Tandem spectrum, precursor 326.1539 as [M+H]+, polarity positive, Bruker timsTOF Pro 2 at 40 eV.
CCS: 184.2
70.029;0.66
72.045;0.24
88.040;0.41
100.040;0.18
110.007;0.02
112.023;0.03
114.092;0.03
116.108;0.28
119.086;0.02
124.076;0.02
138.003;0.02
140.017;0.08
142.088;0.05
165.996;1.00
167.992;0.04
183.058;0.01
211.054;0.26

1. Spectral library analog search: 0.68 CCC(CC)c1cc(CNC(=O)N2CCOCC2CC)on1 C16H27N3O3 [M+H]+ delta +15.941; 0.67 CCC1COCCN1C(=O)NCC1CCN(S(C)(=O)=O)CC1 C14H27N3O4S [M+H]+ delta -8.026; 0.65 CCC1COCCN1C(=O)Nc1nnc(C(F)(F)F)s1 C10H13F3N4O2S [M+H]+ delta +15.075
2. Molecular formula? C15H23N3O3S
3. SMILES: N1(C(=O)Nc2cc(C(=O)NCC)sc2C)CCOCC1CC
4. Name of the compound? 3-ethyl-N-[5-(ethylcarbamoyl)-2-methylthiophen-3-yl]morpholine-4-carboxamide
